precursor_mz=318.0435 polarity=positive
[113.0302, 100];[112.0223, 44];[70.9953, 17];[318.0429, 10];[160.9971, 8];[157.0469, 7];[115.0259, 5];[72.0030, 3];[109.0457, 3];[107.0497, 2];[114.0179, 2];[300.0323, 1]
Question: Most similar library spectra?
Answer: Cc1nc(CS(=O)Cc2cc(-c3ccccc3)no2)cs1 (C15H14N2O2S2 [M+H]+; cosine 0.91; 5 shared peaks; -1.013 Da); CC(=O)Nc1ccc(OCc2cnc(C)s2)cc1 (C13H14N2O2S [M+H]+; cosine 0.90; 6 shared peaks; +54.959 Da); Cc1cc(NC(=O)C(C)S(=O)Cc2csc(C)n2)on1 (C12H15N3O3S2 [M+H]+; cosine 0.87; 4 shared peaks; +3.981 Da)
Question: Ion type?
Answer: [M+H]+
Question: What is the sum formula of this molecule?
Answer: C13H13F2NO2S2
Question: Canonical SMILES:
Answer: Cc1nc(CS(=O)Cc2cccc(OC(F)F)c2)cs1
Question: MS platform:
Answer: Bruker timsTOF Pro 2
Question: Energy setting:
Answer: 20/40/60 eV combined
Question: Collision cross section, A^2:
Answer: 158.5
